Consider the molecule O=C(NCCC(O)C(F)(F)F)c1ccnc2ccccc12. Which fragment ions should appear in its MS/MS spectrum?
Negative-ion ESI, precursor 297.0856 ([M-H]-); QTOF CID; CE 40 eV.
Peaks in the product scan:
Mz <- c(68.996, 69.000, 81.036, 128.052, 171.056, 189.088)
h <- c(100, 22, 4, 67, 66, 4)
CCS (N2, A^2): 162.3
